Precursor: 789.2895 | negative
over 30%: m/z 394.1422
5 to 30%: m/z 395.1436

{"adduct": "[2M-H]-", "formula": "C21H21N3O5", "fragments": "394.1422 C21H20N3O5-", "rdbe": "13", "instrument": "Bruker timsTOF Pro 2", "collision_energy": "20 eV", "ccs": "272.3"}
